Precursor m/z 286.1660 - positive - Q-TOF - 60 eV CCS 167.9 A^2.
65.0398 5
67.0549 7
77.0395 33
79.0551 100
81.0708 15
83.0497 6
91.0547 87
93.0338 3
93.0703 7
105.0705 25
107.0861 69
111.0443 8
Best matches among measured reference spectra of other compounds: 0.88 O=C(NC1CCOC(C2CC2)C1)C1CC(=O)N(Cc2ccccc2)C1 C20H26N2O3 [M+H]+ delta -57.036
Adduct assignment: [M+H]+
What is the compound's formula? C14H23NO5
What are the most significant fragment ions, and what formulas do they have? 107.0861 C8H11+, 91.0547 C7H7+, 79.0551 C6H7+
Give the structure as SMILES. COC(CO)CNC(=O)C12CCC(C(=O)O)(CC1)CC2
